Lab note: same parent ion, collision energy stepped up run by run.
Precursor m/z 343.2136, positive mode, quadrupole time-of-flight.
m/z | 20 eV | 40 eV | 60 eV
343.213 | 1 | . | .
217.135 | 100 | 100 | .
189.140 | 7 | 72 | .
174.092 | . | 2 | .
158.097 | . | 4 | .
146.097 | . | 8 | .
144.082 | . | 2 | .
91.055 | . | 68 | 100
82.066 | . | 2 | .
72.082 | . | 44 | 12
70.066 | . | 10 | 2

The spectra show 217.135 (C13H17N2O+) as the strongest signal at low energy, with 91.055 (C7H7+) taking its place at high energy.
ADDUCT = [M+H]+
FRAGMENTS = 217.135 C13H17N2O+; 189.140 C12H17N2+; 91.055 C7H7+; 72.082 C4H10N+; 70.066 C4H8N+
FORMULA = C19H26N4O2
SMILES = CN(Cc1noc(C(C)(C)C)n1)C1CCN(Cc2ccccc2)C1=O
